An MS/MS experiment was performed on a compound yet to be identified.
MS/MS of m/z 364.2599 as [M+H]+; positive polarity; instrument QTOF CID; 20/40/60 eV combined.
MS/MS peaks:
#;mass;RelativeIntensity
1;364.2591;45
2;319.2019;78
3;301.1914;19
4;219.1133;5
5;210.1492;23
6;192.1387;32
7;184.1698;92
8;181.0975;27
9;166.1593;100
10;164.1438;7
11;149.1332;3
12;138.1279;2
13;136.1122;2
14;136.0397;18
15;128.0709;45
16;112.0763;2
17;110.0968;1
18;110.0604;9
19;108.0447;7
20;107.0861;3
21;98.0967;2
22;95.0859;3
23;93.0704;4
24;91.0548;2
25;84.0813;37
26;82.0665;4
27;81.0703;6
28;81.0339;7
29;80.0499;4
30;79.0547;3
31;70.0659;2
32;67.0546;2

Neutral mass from [M+H]+: 364.2599 - 1.0073 = 363.2526 Da.
Candidates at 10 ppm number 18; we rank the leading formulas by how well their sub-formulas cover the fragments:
C20H33N3O3 +1.2 ppm, 95%
C14H34N7O2P +4.0 ppm, 82%
C13H30FN9O2 +5.4 ppm, 82%
C13H33N9OS -0.7 ppm, 80%
C20H33N3O3 was retained as the molecular formula: +1.2 ppm, RDBE 6, best fragment agreement.
Formulas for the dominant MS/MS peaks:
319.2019 C18H27N2O3+, loss of dimethylamine or ethylamine (C2H7N)
301.1914 C18H25N2O2+, loss of C2H9NO
210.1492 C12H20NO2+, loss of C8H14N2O
192.1387 C12H18NO+, loss of C8H16N2O2
184.1698 C11H22NO+, loss of C9H12N2O2
181.0975 C9H13N2O2+, loss of C11H21NO
166.1593 C11H20N+, loss of C9H14N2O3
136.0397 C7H6NO2+, loss of C13H28N2O
84.0813 C5H10N+, loss of C15H24N2O3; tetrahydropyridinium (piperidine type)
These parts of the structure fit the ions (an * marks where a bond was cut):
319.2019 *C(CNC(=O)N1CCCCC1C1CCCCC1O)c1ccco1
301.1914 *C(CNC(=O)N1CCCCC1C1CCCCC1*)c1ccco1
210.1492 *C(=O)N1CCCCC1C1CCCCC1O
192.1387 *C(=O)N1CCCCC1C1CCCCC1*
We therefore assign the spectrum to CN(C)C(CNC(=O)N1CCCCC1C1CCCCC1O)c1ccco1, a compound of formula C20H33N3O3.
